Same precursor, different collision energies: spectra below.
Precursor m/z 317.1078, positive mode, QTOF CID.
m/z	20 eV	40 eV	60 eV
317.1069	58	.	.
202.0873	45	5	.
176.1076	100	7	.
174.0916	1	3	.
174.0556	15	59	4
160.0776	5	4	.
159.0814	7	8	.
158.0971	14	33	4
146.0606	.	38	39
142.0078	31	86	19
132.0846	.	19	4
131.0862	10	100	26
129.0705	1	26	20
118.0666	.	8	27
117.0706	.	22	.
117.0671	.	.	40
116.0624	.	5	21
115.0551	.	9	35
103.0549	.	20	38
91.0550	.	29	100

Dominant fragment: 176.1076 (C11H14NO+) at low energy, 91.0550 (C7H7+) at high energy.
ADDUCT	[M+H]+
FRAGMENTS	202.0873 C12H12NO2+, 176.1076 C11H14NO+, 174.0556 C10H8NO2+, 158.0971 C11H12N+, 146.0606 C9H8NO+, 142.0078 C4H4N3OS+, 131.0862 C10H11+, 129.0705 C10H9+
FORMULA	C15H16N4O2S
NAME	N-(5-methyl-1,3,4-thiadiazol-2-yl)-3H-spiro[2-benzofuran-1,3'-pyrrolidine]-1'-carboxamide
SMILES	Cc1nnc(NC(=O)N2CCC3(C2)OCc2ccccc23)s1
